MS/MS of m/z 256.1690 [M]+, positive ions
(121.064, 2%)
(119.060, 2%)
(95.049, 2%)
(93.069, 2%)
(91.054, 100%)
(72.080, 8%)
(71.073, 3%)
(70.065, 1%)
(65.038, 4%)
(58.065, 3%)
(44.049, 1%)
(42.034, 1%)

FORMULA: C17H22NO+
FRAGMENTS: 91.054 C7H7+; 72.080 C4H10N+; 65.038 C5H5+
DIAGNOSTIC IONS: 91.054 = benzyl/tropylium; 58.065 = dimethyliminium
CLASS: Benzene and substituted derivatives / Phenylmethylamines
GROUPS: quaternary ammonium; benzene ring
SMILES: c1ccccc1OCC[N+](C)(C)Cc1ccccc1
NAME: Bephenium
INSTRUMENT: Orbitrap ID-X
COLLISION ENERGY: NCE 60%
